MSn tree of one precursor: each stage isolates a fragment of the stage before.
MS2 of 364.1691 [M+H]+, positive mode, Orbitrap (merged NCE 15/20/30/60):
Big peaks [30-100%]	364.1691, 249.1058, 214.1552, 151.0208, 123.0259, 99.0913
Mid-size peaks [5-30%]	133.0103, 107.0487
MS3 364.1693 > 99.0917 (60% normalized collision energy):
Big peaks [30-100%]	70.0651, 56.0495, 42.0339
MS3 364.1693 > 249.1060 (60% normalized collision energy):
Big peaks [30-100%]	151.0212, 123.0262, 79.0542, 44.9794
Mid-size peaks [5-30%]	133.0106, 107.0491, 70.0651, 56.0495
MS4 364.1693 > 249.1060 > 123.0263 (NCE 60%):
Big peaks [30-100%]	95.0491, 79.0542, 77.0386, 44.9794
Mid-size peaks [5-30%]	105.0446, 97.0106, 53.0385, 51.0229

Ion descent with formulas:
C18H26N3O3S+ -(C13H15NO3S)-> C5H11N2+
C18H26N3O3S+ -(C5H9NO2)-> C13H17N2OS+ -(C6H10N2O)-> C7H7S+
FORMULA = C18H25N3O3S
SMILES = O=C(CN1CCN(C(=O)C2CC2c2ccsc2)CC1)N1CCOCC1
